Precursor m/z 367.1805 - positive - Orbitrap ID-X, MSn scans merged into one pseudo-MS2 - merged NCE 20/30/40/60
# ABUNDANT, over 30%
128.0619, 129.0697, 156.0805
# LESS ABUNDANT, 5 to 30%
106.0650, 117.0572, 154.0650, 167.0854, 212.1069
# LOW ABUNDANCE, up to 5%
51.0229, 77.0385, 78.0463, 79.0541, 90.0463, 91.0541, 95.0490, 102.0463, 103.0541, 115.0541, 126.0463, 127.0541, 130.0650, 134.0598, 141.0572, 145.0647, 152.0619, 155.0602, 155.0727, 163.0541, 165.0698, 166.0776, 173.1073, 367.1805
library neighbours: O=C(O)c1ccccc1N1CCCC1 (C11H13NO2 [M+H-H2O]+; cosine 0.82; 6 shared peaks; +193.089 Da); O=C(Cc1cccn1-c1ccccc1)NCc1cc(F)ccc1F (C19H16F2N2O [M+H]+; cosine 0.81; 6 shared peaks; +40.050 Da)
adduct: [M+H]+
candidate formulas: C25H22N2O (0.0 ppm), C10H20F6N8 (+4.7 ppm), C15H23FN8S (-5.0 ppm); 32 CHNOPSFCl formulas within 5 ppm
formula: C25H22N2O
fragments: 167.0854 C13H11+, 156.0805 C11H10N+, 129.0697 C10H9+, 128.0619 C10H8+, 106.0650 C7H8N+
smiles: O=C(C(c1ccccc1)c1ccccc1)N1CCc2[nH]c3ccccc3c2C1
name: 2,2-diphenyl-1-(1,3,4,5-tetrahydro-2H-pyrido[4,3-b]indol-2-yl)ethanone
